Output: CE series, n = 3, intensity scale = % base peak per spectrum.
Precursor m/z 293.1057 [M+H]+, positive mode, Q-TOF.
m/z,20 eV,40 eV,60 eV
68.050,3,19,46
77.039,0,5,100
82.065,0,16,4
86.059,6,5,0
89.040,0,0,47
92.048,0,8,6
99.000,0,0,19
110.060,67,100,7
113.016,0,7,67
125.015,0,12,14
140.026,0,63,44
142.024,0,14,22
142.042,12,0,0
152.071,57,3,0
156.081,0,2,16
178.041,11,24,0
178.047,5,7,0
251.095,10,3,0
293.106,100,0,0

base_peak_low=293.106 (C15H18ClN2O2+); base_peak_high=77.039 (C6H5+)
Question: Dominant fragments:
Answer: 251.095 C13H16ClN2O+; 178.041 C10H9ClN+; 152.071 C8H10NO2+; 142.042 C7H9ClN+; 140.026 C7H7ClN+; 125.015 C7H6Cl+; 113.016 C6H6Cl+; 110.060 C6H8NO+
Question: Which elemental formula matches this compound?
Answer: C15H17ClN2O2
Question: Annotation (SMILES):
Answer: Cc1ccc(NC(=O)CCc2c(C)noc2C)c(Cl)c1
